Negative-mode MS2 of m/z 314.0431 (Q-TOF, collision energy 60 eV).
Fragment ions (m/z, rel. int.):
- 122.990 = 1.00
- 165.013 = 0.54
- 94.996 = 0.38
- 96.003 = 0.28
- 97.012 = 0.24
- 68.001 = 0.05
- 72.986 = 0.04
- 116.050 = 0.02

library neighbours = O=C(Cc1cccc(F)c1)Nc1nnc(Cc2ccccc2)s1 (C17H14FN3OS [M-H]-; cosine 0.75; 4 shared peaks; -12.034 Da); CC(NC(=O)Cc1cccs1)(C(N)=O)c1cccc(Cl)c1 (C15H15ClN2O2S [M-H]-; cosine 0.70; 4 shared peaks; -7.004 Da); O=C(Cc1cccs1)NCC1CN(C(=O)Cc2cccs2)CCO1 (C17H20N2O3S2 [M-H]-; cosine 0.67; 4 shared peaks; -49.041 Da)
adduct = [M-H]-
candidate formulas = C15H13N3OS2 (+1.2 ppm), C7H14F4NO6P (+2.8 ppm), C9H11Cl2N9 (-3.4 ppm), C17H11F2NOS (-8.1 ppm), C9H18ClN3O3S2 (+8.1 ppm); 72 CHNOPSFCl formulas within 10 ppm
formula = C15H13N3OS2
fragments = 122.990 C6H3OS-, 97.012 C5H5S-, 96.003 C5H4S-, 94.996 C5H3S-
smiles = O=C(Cc1cccs1)Nc1nnc(Cc2ccccc2)s1
